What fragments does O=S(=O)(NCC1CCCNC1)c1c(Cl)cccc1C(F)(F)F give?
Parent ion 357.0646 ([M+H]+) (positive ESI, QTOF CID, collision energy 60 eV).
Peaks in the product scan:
mass	80.0492	81.0573	82.0653	83.0730	84.0814	96.0822	97.0915	97.0992	98.0963	175.9832	178.9881	242.9508
rel_int	96	38	999	42	95	74	29	41	66	161	475	68
annotation	C5H6N+	C5H7N+	C5H8N+	C5H9N+	C5H10N+	C6H10N+	-	-	C6H12N+	-	-	C7H3ClF3O2S+
CCS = 169.0
